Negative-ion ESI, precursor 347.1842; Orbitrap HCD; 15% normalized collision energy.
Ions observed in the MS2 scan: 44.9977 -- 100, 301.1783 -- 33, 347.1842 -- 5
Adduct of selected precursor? [M+HCOO]-. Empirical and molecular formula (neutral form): C15H22N6O. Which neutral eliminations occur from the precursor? CH2O2 (formic acid from the adduct) to 301.1783. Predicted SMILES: Cc1cc(N2CCC(C(=O)NC(C)(C)C)C2)n2ncnc2n1. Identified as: N-tert-butyl-1-{5-methyl-[1,2,4]triazolo[1,5-a]pyrimidin-7-yl}pyrrolidine-3-carboxamide.
